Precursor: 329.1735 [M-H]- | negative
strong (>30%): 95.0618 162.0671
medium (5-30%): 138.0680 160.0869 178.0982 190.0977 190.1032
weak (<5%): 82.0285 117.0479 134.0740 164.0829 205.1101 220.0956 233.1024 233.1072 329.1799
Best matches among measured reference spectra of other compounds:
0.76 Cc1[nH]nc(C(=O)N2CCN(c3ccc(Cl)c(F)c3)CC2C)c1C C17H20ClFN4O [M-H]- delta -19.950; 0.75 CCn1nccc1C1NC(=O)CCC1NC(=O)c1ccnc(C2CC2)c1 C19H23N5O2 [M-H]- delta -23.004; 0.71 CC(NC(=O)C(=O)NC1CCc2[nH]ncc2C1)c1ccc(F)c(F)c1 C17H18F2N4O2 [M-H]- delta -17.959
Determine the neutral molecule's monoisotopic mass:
330.1804
Top-ranked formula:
C16H22N6O2
Peak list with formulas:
138.0680 C6H8N3O-, 95.0618 C5H7N2-
Which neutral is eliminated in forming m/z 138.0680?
C10H13N3O
Compound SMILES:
CCn1nccc1C1NC(=O)CCC1NC(=O)c1cc(C)nn1C
MS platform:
Bruker timsTOF Pro 2
Which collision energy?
40 eV
Collision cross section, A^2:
182.1
